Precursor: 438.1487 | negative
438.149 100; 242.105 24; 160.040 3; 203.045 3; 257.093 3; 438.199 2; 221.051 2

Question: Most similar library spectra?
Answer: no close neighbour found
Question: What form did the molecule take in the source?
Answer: [M-H]-
Question: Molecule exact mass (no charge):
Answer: 439.1566
Question: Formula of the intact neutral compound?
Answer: C23H25N3O4S
Question: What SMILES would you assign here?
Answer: CCc1noc(NC(C)=O)c1-c1ccc(C)c(S(=O)(=O)N2CCCc3ccccc32)c1
Question: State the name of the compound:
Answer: N-{3-ETHYL-4-[4-METHYL-3-(1,2,3,4-TETRAHYDROQUINOLINE-1-SULFONYL)PHENYL]-1,2-OXAZOL-5-YL}ACETAMIDE
Question: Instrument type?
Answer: Orbitrap ID-X
Question: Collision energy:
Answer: NCE 20%
